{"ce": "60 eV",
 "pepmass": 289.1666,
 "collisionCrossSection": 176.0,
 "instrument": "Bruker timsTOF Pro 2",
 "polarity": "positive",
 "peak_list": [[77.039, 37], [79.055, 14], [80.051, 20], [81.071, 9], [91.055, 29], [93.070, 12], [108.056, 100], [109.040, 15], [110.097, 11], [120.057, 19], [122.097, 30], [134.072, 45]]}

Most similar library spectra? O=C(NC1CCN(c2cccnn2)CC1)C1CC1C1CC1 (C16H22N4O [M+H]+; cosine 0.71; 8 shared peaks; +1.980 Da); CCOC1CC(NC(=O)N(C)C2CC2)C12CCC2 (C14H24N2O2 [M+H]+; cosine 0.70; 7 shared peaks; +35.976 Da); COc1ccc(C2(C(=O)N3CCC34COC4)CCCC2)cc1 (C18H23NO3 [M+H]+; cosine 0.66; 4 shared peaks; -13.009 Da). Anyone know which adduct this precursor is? [M+H]+. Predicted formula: C15H20N4O2. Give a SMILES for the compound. Cn1cc(-c2cc(CN3CCC(O)(C4CC4)C3)on2)cn1.
